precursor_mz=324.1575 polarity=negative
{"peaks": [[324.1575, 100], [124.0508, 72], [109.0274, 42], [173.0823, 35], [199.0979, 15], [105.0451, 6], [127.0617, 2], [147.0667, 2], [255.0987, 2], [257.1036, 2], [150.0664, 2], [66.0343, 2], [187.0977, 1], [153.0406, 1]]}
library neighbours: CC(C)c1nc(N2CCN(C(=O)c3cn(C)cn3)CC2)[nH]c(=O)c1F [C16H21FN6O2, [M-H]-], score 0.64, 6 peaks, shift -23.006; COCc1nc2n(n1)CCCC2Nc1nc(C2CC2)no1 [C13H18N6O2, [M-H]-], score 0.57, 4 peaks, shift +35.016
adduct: [M-H]-
candidate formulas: C16H19N7O (-1.0 ppm), C15H29ClFNOS (+1.6 ppm), C18H22F3NO (-1.8 ppm), C14H28ClNO5 (-2.5 ppm), C13H20FN7O2 (-4.5 ppm); 15 CHNOPSFCl formulas within 5 ppm
formula: C16H19N7O
fragments: 199.0979 C11H11N4-, 173.0823 C9H9N4-, 124.0508 C5H6N3O-, 105.0451 C6H5N2-
smiles: COc1cc(N2CCN(c3ncnc4cc(C)[nH]c34)CC2)ncn1
instrument: Orbitrap ID-X
collision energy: merged NCE 20/45/60
